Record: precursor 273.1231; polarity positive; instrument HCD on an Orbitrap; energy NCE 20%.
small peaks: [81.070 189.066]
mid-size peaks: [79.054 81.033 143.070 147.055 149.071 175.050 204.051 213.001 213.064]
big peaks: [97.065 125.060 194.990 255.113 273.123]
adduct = [M+H]+
formula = C15H16N2O3
fragments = 255.113 C15H15N2O2+; 175.050 C9H7N2O2+; 149.071 C8H9N2O+; 147.055 C8H7N2O+; 125.060 C7H9O2+; 97.065 C6H9O+; 81.033 C5H5O+; 79.054 C6H7+
smiles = O=C1CN(C(=O)C2CC3CCC2O3)c2ccccc2N1
